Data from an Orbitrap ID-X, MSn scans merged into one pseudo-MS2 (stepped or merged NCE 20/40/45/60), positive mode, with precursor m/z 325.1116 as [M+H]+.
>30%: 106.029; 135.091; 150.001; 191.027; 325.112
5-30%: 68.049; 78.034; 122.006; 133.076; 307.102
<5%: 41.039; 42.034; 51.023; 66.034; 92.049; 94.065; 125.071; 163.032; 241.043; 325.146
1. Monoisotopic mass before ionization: 324.1045
2. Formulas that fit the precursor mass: C17H16N4OS (-0.5 ppm), C11H21ClF4N2S (-2.1 ppm), C16H20O5S (+3.6 ppm), C10H13FN10S (+4.3 ppm), C15H23Cl2FO2 (-4.9 ppm); 32 CHNOPSFCl formulas within 5 ppm
3. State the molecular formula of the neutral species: C17H16N4OS
4. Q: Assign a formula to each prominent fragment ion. 307.102 C17H15N4S+, 191.027 C9H7N2OS+, 135.091 C8H11N2+, 133.076 C8H9N2+, 106.029 C6H4NO+, 78.034 C5H4N+, 41.039 C3H5+
5. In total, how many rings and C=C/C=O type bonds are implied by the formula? 12
6. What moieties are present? amide; benzene ring; thiazole; pyrimidine
7. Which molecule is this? 2-Cyclopropyl-6-methyl-N-(2-methyl-1,3-benzothiazol-5-yl)pyrimidine-4-carboxamide
8. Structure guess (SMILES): Cc1cc(C(=O)Nc2ccc3sc(C)nc3c2)nc(C2CC2)n1
